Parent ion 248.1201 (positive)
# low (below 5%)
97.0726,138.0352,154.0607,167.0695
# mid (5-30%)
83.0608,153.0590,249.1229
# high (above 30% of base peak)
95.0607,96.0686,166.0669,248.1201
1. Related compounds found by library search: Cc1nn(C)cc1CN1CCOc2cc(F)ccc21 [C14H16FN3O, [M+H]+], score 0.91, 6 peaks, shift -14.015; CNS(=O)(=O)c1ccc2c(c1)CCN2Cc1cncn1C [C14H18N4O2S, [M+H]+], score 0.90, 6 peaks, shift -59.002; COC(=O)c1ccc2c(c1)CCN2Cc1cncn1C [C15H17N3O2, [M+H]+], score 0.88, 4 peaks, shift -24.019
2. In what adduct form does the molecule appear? [M+H]+
3. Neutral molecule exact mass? 247.1121
4. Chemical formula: C13H14FN3O
5. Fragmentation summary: 166.0669 C9H9FNO+; 153.0590 C8H8FNO+; 96.0686 C5H8N2+; 95.0607 C5H7N2+; 83.0608 C4H7N2+
6. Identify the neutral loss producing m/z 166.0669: C4H6N2
7. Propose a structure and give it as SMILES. Cn1nccc1CN1CCOc2ccc(F)cc21
8. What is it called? 6-fluoro-4-[(1-methyl-1H-pyrazol-5-yl)methyl]-3,4-dihydro-2H-1,4-benzoxazine
9. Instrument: Bruker timsTOF Pro 2
10. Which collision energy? 20 eV
11. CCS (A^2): 156.3
